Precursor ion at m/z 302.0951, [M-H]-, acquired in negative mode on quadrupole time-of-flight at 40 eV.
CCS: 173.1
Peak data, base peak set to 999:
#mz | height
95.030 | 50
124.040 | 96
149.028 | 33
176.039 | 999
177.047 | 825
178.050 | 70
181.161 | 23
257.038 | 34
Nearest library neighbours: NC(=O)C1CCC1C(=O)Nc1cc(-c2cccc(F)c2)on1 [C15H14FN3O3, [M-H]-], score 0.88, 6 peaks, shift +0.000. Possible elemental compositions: C15H14FN3O3 (+1.5 ppm), C12H21ClF3NS (-3.8 ppm), C9H23Cl2N5S (-9.1 ppm); 47 CHNOPSFCl formulas within 10 ppm. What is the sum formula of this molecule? C15H14FN3O3. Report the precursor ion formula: C15H13FN3O3-. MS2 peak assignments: 177.047 C9H6FN2O-, 176.039 C9H5FN2O-, 124.040 C6H6NO2-. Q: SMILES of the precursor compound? O=C(Nc1cc(-c2ccc(F)cc2)on1)C1CCC1C(N)=O.
